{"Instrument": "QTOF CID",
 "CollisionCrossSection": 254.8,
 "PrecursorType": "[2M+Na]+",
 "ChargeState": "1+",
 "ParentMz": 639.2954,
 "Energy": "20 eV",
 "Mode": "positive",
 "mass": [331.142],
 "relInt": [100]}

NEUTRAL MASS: 308.1525
FORMULA: C19H20N2O2
FRAGMENTS: 331.142 C19H20N2NaO2+
RDBE: 11
